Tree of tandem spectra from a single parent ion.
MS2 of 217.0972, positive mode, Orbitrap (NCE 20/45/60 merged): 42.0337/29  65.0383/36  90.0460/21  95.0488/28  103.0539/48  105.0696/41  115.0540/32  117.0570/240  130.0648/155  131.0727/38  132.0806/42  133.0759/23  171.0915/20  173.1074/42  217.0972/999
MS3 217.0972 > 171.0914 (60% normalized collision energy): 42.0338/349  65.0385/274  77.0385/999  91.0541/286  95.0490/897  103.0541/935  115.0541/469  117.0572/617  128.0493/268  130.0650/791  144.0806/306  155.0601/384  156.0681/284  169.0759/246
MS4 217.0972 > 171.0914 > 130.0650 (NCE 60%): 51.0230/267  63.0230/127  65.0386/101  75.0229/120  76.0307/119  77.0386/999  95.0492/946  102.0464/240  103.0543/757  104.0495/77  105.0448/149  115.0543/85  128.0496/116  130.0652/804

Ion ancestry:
C12H13N2O2+ -(CH2O2)-> C11H11N2+ -(C2H3N)-> C9H8N+
Note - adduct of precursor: [M+H]+. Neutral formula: C12H12N2O2. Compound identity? 4-(3,5-dimethyl-1H-pyrazol-1-yl)benzoic acid. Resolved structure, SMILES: Cc1cc(C)n(-c2ccc(C(=O)O)cc2)n1.
